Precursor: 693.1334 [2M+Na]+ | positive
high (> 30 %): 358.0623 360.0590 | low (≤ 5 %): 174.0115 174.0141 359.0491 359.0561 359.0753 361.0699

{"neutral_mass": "335.0724", "formula": "C17H15ClFNO3", "smiles": "COC(=O)CC(NC(=O)c1cc(Cl)ccc1F)c1ccccc1", "instrument": "Bruker timsTOF Pro 2", "collision_energy": "40 eV", "ccs": "253.9"}
